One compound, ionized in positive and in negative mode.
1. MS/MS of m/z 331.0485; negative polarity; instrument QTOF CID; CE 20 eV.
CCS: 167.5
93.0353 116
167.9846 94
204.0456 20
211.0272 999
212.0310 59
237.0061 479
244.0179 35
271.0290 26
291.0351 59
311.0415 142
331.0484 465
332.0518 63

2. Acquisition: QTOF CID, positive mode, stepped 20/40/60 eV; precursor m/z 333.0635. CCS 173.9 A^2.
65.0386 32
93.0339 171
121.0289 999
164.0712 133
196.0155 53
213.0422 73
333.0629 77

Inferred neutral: 332.0558 from 331.0485 as [M-H]-; 332.0562 from 333.0635 as [M+H]+
Formula	C12H11F3N4O2S
Fragments	from the [M+H]+ precursor, 213.0422 C5H8F3N4S+; 196.0155 C5H5F3N3S+; 164.0712 C9H10NO2+; 121.0289 C7H5O2+; 93.0339 C6H5O+
Smiles	O=C(NCCNc1nnc(C(F)(F)F)s1)c1ccc(O)cc1
Name	4-hydroxy-N-(2-{[5-(trifluoromethyl)-1,3,4-thiadiazol-2-yl]amino}ethyl)benzamide
